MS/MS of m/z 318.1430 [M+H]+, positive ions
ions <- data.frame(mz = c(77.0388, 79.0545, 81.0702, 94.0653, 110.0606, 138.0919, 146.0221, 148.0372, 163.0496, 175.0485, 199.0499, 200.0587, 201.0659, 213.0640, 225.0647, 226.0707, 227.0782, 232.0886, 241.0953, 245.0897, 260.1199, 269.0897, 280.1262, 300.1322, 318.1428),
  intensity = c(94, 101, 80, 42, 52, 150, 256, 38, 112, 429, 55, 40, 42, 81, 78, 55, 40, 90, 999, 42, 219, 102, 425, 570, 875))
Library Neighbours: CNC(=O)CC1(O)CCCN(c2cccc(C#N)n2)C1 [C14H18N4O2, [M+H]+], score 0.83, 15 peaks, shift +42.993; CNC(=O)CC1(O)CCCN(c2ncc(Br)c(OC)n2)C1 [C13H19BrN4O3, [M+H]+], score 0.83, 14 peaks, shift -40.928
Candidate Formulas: C16H22ClF2NO (-0.2 ppm), C14H18F3N3O2 (+1.9 ppm), C19H21ClFN (+3.4 ppm), C9H19N9O2S (-7.9 ppm), C10H25Cl2N5O2 (-8.9 ppm); 39 CHNOPSFCl formulas within 10 ppm
Formula: C14H18F3N3O2
Precursor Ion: C14H19F3N3O2+
Neutral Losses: H2O (water) to 300.1322
Rdbe: 6
Smiles: CNC(=O)CC1(O)CCCN(c2ccc(C(F)(F)F)cn2)C1
Name: 2-{3-hydroxy-1-[5-(trifluoromethyl)pyridin-2-yl]piperidin-3-yl}-N-methylacetamide
Instrument: Bruker timsTOF Pro 2
Collision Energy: stepped 20/40/60 eV
Ccs: 166.0
